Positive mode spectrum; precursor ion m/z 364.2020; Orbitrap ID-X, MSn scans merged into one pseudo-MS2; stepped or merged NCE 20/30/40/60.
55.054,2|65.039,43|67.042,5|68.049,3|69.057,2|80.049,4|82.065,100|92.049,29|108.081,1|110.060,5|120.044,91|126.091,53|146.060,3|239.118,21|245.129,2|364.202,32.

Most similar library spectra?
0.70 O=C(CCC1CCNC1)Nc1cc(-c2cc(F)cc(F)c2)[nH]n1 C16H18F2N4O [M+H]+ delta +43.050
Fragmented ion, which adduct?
[M+H]+
Based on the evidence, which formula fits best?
C22H25N3O2
Suggested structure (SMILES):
C(CC(=O)Nc1ccc(C(=O)N2CCc3ccccc32)cc1)C1CCNC1
